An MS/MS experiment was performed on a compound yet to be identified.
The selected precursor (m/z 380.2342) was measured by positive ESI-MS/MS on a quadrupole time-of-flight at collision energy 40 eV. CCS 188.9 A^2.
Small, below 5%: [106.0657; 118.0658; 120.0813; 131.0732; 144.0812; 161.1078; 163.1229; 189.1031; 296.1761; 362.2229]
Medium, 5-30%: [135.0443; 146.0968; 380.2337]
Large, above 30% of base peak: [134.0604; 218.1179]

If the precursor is [M+H]+, then M = 380.2342 - 1.0073 = 379.2269 Da.
At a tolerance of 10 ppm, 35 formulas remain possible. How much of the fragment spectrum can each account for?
C20H30FN3O3 -0.5 ppm, 98%
C23H29N3O2 +2.5 ppm, 100%
C18H30ClN7 +4.8 ppm, 97%
C20H33N3O2S -6.4 ppm, 97%
Consensus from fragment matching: C23H29N3O2 (+2.5 ppm error, RDBE 11).
Diagnostic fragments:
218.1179 C13H16NO2+, loss of C10H14N2
189.1031 C11H13N2O+, loss of C12H17NO
161.1078 C10H13N2+, loss of C13H17NO2
146.0968 C10H12N+, loss of C13H18N2O2
134.0604 C8H8NO+, loss of C15H22N2O
With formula C23H29N3O2, the structure that explains the spectrum is Cc1cc(C(=O)N2CCC(c3ccncc3)CC2)ccc1NC(=O)CC(C)C.
